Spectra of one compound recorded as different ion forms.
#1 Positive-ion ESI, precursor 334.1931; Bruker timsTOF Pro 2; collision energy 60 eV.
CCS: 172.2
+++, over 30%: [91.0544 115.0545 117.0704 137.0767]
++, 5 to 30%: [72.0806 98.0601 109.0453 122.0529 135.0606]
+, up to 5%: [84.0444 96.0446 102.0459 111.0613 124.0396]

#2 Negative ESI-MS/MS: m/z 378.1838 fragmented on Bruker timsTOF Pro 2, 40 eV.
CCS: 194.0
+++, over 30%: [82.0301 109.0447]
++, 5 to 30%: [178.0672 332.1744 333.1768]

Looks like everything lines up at 333.1858 from 334.1931 as [M+H]+; 333.1856 from 378.1838 as [M+HCOO]- neutral.
Formula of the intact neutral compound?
C18H24FN3O2
Key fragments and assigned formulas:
from the [M+H]+ precursor, 137.0767 C9H10F+, 117.0704 C9H9+, 115.0545 C9H7+, 109.0453 C7H6F+, 91.0544 C7H7+
What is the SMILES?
Cc1ccc(C(C)NC(=O)NCC2CC(=O)N(C3CC3)C2)cc1F
